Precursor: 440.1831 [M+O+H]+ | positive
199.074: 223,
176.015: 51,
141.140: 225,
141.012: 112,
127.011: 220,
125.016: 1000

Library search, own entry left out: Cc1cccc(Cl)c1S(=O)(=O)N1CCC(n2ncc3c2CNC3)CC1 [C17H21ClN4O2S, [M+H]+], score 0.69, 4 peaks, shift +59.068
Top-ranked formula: C23H26ClN5O
Substructure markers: 125.016 = chlorobenzyl
Which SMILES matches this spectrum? CC(C)CC1CN(Cc2ccc(Cl)cc2)CCN1C(=O)c1cnc2nccnc2c1
Instrument: Bruker timsTOF Pro 2
Which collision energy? 40 eV
Collision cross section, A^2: 213.2
